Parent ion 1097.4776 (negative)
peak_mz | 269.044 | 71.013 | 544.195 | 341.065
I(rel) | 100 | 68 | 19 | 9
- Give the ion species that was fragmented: [M-H]-
- Monoisotopic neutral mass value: 1098.4883
- Neutral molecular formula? C53H78O24
- Fragment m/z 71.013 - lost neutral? C50H74O22
- Total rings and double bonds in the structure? 15
- To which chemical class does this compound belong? Organooxygen compounds / Carbohydrates and carbohydrate conjugates
- 2D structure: COC(C(=O)C(O)C(C)O)C1Cc2cc3cc(OC4CC(OC5CC(O)C(O)C(C)O5)C(OC)C(C)O4)c(C)c(O)c3c(O)c2C(=O)C1OC1CC(OC2CC(OC3CC(C)(O)C(O)C(C)O3)C(O)C(C)O2)C(O)C(C)O1
- MS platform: Orbitrap ID-X
- Energy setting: NCE 30%
